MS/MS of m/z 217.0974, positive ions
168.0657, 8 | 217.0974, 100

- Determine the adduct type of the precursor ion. [M+H]+
- Formulas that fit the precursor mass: C12H12N2O2 (+1.1 ppm), C7H15F3N2S (-3.1 ppm), C9H13FN2O3 (-4.2 ppm); 4 CHNOPSFCl formulas within 5 ppm
- What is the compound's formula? C12H12N2O2
- Translate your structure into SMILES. Cc1c(C(=O)O)ccc2cnc(C3CC3)n12
- MS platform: Orbitrap ID-X
- Energy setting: NCE 20
